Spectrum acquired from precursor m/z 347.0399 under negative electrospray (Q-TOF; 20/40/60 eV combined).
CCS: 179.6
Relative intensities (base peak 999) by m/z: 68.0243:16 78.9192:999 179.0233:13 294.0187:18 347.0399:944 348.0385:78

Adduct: [M-H]-
Diagnostic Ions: 78.9192 = bromide
Formula: C16H17BrN2O2
Groups: amide, benzene ring, pyridine, aryl bromide
Smiles: CC(C)OCc1cccc(NC(=O)c2ncccc2Br)c1
